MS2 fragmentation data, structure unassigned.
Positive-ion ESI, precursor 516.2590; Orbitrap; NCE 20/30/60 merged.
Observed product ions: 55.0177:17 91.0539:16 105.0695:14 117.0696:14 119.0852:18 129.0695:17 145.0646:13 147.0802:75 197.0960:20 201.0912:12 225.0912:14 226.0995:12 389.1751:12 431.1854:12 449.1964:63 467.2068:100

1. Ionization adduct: [M+NH4]+
2. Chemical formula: C28H34O8
3. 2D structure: COC(=O)CC1C2(C)C3=C(C)C(c4ccoc4)CC3OC2C(O)C2C(C)(C(=O)OC)C=CC(=O)C21C
4. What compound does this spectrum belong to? Deacetylnimbin
5. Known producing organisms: Azadirachta indica
